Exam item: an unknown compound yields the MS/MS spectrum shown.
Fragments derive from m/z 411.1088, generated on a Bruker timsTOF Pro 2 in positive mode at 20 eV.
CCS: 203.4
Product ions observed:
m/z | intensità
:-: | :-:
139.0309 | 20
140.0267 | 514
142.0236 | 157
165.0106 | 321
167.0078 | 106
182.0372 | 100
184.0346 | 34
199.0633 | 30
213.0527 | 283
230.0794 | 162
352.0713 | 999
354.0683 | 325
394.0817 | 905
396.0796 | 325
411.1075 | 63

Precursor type [M+H]+; M(neutral) = 411.1088 - 1.0073 = 410.1015 Da.
225 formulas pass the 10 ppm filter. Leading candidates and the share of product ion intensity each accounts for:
C15H15F5N4O4 +0.4 ppm, 85%
C13H12F2N10O4 +1.0 ppm, 85%
C20H18ClF3N2O2 +1.5 ppm, 85%
Tie-break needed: C20H18ClF3N2O2 = C15H15F5N4O4 on fragment coverage. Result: C20H18ClF3N2O2 (+1.5 ppm, RDBE 11).
Going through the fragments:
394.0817 C20H16ClF3NO2+, loss of ammonia (H3N)
352.0713 C18H14ClF3NO+, loss of C2H5NO
230.0794 C11H11F3NO+, loss of C9H8ClNO
213.0527 C11H8F3O+, loss of C9H11ClN2O
199.0633 C9H12ClN2O+, loss of C11H7F3O
182.0372 C9H9ClNO+, loss of C11H10F3NO
165.0106 C9H6ClO+, loss of C11H13F3N2O
140.0267 C7H7ClN+, loss of C13H12F3NO2
Which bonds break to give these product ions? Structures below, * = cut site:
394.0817 *C(=O)CC(NC(=O)C1CC1c1ccc(C(F)(F)F)cc1)c1cccc(Cl)c1
352.0713 *C(NC(=O)C1CC1c1ccc(C(F)(F)F)cc1)c1cccc(Cl)c1
230.0794 *NC(=O)C1CC1c1ccc(C(F)(F)F)cc1
213.0527 *C(=O)C1CC1c1ccc(C(F)(F)F)cc1
Correct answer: c1cc(C(F)(F)F)ccc1C1CC1C(=O)NC(CC(N)=O)c1cccc(Cl)c1 with formula C20H18ClF3N2O2
